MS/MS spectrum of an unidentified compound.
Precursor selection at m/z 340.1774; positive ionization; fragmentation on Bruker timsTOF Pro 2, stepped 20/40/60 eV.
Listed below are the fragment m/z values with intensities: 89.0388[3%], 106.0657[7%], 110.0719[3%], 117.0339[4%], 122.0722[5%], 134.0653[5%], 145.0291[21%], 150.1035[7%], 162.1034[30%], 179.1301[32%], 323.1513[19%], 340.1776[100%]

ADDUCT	[M+H]+
NEUTRAL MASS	339.1695
PRECURSOR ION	C18H22N5O2+
FRAGMENTS	179.1301 C9H15N4+; 162.1034 C9H12N3+; 145.0291 C9H5O2+
FORMULA	C18H21N5O2
RDBE	11
GROUPS	amide, benzene ring
SMILES	NC(=O)c1ccc(CC(=O)NCc2nnc(C3CC3)n2C2CC2)cc1
NAME	4-({[(4,5-dicyclopropyl-4H-1,2,4-triazol-3-yl)methyl]carbamoyl}methyl)benzamide
